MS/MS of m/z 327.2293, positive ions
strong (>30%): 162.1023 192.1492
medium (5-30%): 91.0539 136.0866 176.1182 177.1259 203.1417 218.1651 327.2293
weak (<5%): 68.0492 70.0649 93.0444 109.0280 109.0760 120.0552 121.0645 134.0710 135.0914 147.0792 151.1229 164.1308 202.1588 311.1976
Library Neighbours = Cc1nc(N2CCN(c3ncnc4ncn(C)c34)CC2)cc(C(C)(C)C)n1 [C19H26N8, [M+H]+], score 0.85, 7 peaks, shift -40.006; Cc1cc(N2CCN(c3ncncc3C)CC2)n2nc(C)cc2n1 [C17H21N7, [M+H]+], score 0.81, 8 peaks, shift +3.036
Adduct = [M+H]+
Neutral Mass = 326.2219
Formula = C18H26N6
Precursor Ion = C18H27N6+
Fragments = 218.1651 C13H20N3+; 192.1492 C11H18N3+; 177.1259 C10H15N3+; 162.1023 C9H12N3+; 136.0866 C7H10N3+
Groups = piperazine; pyrimidine
Smiles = Cc1nc(N2CCN(c3ncncc3C)CC2)cc(C(C)(C)C)n1
Name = 4-tert-butyl-2-methyl-6-[4-(5-methylpyrimidin-4-yl)piperazin-1-yl]pyrimidine
Instrument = Orbitrap ID-X
Collision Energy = NCE 60%
